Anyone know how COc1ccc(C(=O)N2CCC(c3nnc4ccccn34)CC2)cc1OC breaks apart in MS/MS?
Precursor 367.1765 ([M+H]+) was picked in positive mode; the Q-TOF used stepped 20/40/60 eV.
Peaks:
strong (>30%): 165.055
medium (5-30%): 77.039 122.037 137.060 367.177
weak (<5%): 79.054 94.042 109.065 121.029
